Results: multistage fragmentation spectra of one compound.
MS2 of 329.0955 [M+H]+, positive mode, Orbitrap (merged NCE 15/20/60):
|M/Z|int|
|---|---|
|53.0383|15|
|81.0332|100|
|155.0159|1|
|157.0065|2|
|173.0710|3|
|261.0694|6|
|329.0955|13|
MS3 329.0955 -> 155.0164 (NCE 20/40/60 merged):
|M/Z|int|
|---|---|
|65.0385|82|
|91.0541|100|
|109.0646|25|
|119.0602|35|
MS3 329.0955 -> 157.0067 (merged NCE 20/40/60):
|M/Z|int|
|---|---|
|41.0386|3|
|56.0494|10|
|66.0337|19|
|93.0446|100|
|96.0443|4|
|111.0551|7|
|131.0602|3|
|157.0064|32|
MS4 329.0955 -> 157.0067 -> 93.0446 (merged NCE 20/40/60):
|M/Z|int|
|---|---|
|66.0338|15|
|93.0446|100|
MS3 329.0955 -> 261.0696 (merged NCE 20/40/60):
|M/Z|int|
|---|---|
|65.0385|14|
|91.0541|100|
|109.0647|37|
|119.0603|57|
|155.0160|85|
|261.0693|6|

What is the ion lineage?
C17H17N2O3S+ -(C10H10N2O)-> C7H7O2S+
C17H17N2O3S+ -(C12H12O)-> C5H5N2O2S+ -(O2S)-> C5H5N2+
C17H17N2O3S+ -(C4H4O)-> C13H13N2O2S+
Q: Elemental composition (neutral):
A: C17H16N2O3S
Q: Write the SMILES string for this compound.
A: c1(C)ccc(S(=O)(=O)N(Cc2ccco2)c2ccccn2)cc1
